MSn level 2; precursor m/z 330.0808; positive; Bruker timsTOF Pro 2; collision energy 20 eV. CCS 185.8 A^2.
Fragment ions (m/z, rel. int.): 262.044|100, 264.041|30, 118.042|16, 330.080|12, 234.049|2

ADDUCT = [M+H]+
NEUTRAL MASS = 329.0731
CANDIDATE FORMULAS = C17H13ClFN3O (+1.2 ppm), C7H11ClF3N9O (+2.4 ppm), C8H17FN5O4PS (+3.7 ppm), C11H20FNO5S2 (-9.6 ppm); 71 CHNOPSFCl formulas within 10 ppm
FORMULA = C17H13ClFN3O
FRAGMENTS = 262.044 C14H10ClFNO+
SMILES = C(=O)(Nc1ccc(Cl)cc1F)c1ccc(Cn2cccn2)cc1
